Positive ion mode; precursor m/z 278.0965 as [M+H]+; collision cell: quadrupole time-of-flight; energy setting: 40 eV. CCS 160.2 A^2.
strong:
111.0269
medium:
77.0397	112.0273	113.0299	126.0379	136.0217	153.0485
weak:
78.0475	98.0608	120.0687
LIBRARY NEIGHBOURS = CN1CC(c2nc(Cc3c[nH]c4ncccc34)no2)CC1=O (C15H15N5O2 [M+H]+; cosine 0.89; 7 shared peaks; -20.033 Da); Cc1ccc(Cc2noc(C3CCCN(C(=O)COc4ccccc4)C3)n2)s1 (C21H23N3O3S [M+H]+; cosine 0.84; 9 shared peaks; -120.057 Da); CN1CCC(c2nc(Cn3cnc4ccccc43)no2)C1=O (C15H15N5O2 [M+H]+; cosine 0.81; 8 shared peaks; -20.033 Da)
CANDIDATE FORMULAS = C10H16FN3O3S (-1.5 ppm), C13H15N3O2S (+2.6 ppm), C12H20ClNO2S (-4.0 ppm), C12H17ClFNO3 (+4.1 ppm); 31 CHNOPSFCl formulas within 10 ppm
FORMULA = C13H15N3O2S
FRAGMENTS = 153.0485 C7H9N2S+, 120.0687 C7H8N2+, 111.0269 C6H7S+, 98.0608 C5H8NO+
SMILES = Cc1ccc(Cc2noc(C3CCC(=O)NC3)n2)s1
